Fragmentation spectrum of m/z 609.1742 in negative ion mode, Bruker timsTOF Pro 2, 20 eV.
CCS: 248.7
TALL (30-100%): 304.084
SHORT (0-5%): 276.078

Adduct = [2M-H]-
Neutral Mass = 305.0913
Formula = C16H11N5O2
Fragments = 304.084 C16H10N5O2-
Smiles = O=C(Nc1cccc(-c2nn[nH]n2)c1)c1cc2ccccc2o1
